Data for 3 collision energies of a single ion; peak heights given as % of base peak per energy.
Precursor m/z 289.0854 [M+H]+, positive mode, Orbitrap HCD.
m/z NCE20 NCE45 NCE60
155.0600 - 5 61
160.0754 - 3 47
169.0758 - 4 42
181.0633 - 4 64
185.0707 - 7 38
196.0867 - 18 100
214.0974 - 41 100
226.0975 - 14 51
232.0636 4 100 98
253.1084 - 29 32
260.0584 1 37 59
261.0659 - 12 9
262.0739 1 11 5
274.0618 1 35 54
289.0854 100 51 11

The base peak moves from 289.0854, C14H14ClN4O+, at the lowest energy to 196.0867, C12H10N3+, at the highest.
- For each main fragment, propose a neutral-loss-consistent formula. 274.0618 C13H11ClN4O+; 262.0739 C13H13ClN3O+; 261.0659 C13H12ClN3O+; 260.0584 C13H11ClN3O+; 253.1084 C14H13N4O+; 232.0636 C12H11ClN3+; 226.0975 C13H12N3O+; 196.0867 C12H10N3+
- Neutral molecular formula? C14H13ClN4O
- Write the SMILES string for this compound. Cc1ccc2c(c1)C(=O)N(C)c1cnc(Cl)nc1N2C
